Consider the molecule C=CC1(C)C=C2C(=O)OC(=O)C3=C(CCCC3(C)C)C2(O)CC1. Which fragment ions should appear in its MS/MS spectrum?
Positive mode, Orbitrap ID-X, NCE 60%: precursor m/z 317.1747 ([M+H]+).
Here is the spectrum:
major [> 30 %]: m/z 91.0540 [C7H7+],105.0698 [C8H9+],131.0856 [C10H11+],155.0856 [C12H11+],168.0938 [C13H12+],169.1016 [C13H13+],183.1173 [C14H15+]
moderate [5–30 %]: m/z 107.0855 [C8H11+]
